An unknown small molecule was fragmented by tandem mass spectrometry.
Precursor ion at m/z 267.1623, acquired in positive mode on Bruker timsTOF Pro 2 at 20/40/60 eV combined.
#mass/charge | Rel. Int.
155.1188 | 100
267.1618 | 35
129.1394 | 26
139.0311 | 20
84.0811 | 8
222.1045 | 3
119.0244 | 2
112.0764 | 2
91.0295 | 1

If [M+H]+ is correct, the neutral compound is 267.1623 - 1.0073 = 266.1550 Da.
Within 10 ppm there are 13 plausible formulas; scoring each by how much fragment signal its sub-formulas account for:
C10H20F2N4O2 -1.5 ppm, 86%
C13H19FN4O +2.8 ppm, 100%
C11H24FN2O2P -3.5 ppm, 86%
C8H22N6O2S +9.5 ppm, 86%
C13H19FN4O was retained as the molecular formula: +2.8 ppm, RDBE 6, best fragment agreement.
Top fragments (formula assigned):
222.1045 C11H13FN3O+, loss of dimethylamine or ethylamine (C2H7N)
155.1188 C8H15N2O+, loss of C5H5FN2
139.0311 C6H4FN2O+, loss of C7H16N2
129.1394 C7H17N2+, loss of C6H3FN2O
84.0811 C5H10N+, loss of C8H10FN3O
Which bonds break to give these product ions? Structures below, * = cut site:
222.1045 *CC1CCN(C(=O)Nc2ccncc2F)C1
155.1188 *C(=O)N1CCC(CN(C)C)C1
139.0311 *C(=O)Nc1ccncc1F
129.1394 *N1CCC(CN(C)C)C1
Structure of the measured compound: 3-[(dimethylamino)methyl]-N-(3-fluoropyridin-4-yl)pyrrolidine-1-carboxamide, C13H19FN4O, CN(C)CC1CCN(C(=O)Nc2ccncc2F)C1.
